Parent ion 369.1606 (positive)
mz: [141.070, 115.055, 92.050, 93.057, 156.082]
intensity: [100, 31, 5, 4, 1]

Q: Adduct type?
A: [M+H]+
Q: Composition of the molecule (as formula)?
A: C24H20N2O2
Q: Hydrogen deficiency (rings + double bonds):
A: 16
Q: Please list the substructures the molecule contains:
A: amide; benzene ring; pyridine
Q: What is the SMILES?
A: O=C(NCc1ccc2ccccc2c1)c1cccc(OCc2cccnc2)c1
Q: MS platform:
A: Bruker timsTOF Pro 2
Q: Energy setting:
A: 60 eV
Q: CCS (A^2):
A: 180.4
